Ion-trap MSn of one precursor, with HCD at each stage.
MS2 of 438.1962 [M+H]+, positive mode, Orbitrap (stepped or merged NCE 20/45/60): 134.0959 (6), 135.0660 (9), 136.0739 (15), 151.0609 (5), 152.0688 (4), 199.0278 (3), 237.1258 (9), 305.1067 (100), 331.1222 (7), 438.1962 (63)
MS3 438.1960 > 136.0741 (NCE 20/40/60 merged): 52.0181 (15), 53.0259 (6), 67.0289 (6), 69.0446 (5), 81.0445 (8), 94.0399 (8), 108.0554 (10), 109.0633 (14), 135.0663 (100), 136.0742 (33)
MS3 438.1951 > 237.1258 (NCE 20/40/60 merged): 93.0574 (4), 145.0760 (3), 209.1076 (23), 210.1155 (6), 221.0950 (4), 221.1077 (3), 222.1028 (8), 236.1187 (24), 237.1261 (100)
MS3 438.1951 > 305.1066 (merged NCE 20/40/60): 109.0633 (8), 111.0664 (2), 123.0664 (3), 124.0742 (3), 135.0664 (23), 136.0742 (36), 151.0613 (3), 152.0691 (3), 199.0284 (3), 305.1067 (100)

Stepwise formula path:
C23H28N5O2S+ -(C17H20NO2S)-> C6H8N4+
C23H28N5O2S+ -(C8H13N2O2S)-> C15H15N3+
C23H28N5O2S+ -(C9H11N)-> C14H17N4O2S+
FORMULA: C23H27N5O2S
SMILES: Cc1cccc(N2CCN(c3ncc(S(=O)(=O)c4ccc(C)c(C)c4)c(N)n3)CC2)c1
